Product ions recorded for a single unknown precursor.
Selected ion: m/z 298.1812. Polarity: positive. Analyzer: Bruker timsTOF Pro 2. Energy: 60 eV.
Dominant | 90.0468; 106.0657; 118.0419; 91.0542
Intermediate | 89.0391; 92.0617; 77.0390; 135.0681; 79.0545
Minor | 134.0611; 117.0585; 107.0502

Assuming [M+H]+, subtracting the adduct gives 298.1812 - 1.0073 = 297.1739 Da for the neutral.
Neutral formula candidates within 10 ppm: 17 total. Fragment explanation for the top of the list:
C16H24FNO3 -0.3 ppm, 100%
C19H23NO2 +3.5 ppm, 100%
C14H24ClN5 +6.4 ppm, 100%
C16H27NO2S -7.8 ppm, 100%
C12H20FN7O +8.7 ppm, 100%
No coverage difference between C19H23NO2 and C14H24ClN5 was observed; formula = C19H23NO2 (+3.5 ppm, RDBE 9).
Product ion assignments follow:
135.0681 C8H9NO+, loss of C11H15O
118.0419 C8H6O+, loss of C11H18NO
106.0657 C7H8N+, loss of C12H16O2
92.0617 C7H8+, loss of C12H16NO2
91.0542 C7H7+, loss of C12H17NO2; benzyl/tropylium
90.0468 C7H6+, loss of C12H18NO2
89.0391 C7H5+, loss of C12H19NO2
79.0545 C6H7+, loss of C13H17NO2
77.0390 C6H5+, loss of C13H19NO2; phenyl
Here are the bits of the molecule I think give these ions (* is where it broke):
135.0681 *Cc1ccc(C(=O)N*)cc1
118.0419 *Cc1ccc(C(*)=O)cc1
92.0617 *Cc1ccc(*)cc1
91.0542 *Cc1ccc(*)cc1
The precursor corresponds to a C19H23NO2 species with structure CC(C)C(C)NC(=O)c1ccc(COc2ccccc2)cc1.
Exact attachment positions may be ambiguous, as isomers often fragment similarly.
